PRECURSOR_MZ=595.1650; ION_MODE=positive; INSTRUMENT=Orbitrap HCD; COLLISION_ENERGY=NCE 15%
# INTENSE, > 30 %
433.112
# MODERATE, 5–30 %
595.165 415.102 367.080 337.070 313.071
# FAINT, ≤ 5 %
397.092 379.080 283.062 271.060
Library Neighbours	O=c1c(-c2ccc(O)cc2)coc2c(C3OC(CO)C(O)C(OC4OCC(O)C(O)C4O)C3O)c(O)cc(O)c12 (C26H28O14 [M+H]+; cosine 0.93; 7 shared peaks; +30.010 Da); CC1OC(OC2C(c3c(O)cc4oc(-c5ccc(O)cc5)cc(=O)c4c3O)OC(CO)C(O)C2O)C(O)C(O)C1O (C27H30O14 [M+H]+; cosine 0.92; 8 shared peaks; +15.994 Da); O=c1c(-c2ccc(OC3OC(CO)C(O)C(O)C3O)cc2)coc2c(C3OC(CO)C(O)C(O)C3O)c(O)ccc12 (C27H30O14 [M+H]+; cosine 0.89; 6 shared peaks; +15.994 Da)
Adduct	[M+H]+
Neutral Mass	594.1585
Formula	C27H30O15
Fragments	433.112 C21H21O10+; 415.102 C21H19O9+; 397.092 C21H17O8+; 367.080 C20H15O7+; 337.070 C19H13O6+; 313.071 C17H13O6+
Neutral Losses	C6H10O5 (an anhydrohexose) to 433.112; C6H12O6 (a hexose) to 415.102
Class	Phenylpropanoids and polyketides > Flavonoids
Np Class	Shikimates and Phenylpropanoids > Flavonoids > Flavones
Smiles	O=c1cc(-c2ccc(O)cc2)oc2cc(O)c(C3OC(CO)C(O)C(O)C3OC3OC(CO)C(O)C(O)C3O)c(O)c12
Name	Meloside A
